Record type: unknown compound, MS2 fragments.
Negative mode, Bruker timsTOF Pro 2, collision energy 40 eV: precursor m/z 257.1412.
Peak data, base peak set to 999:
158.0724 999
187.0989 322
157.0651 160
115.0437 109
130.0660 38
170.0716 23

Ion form [M-H]-; neutral M computed as 257.1412 + 1.0073 = 258.1485.
10 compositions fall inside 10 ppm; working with C14H18N4O (+1.6 ppm; RDBE 8).
Candidate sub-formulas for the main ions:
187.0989 C10H11N4-, loss of C4H6O
158.0724 C9H8N3-, loss of C5H9NO
Our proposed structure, CCCC(=O)NCCc1nc(-c2ccccc2)n[nH]1, matches the formula C14H18N4O.
